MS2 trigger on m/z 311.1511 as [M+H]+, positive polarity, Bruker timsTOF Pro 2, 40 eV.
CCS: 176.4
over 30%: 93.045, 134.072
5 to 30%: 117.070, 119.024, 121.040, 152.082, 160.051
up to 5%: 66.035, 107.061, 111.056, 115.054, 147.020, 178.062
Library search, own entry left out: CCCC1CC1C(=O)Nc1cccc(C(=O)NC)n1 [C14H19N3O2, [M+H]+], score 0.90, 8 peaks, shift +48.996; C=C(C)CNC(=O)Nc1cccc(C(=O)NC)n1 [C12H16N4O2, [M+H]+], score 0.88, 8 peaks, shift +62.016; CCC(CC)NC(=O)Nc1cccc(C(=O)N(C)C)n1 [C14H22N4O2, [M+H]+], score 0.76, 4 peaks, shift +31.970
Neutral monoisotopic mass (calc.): 310.1430
Neutral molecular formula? C17H18N4O2
Which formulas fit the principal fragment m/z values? 160.051 C8H6N3O+, 152.082 C7H10N3O+, 134.072 C7H8N3+, 121.040 C6H5N2O+, 93.045 C5H5N2+
What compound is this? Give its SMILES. CNC(=O)c1cccc(NC(=O)NC2Cc3ccccc3C2)n1
